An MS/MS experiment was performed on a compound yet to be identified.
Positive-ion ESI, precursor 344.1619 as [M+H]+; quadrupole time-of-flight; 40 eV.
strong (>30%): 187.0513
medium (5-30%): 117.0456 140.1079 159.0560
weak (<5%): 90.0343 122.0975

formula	C18H21N3O4
smiles	Cc1nc(-c2cccc(C(=O)N3CCCCC3CCC(=O)O)c2)no1
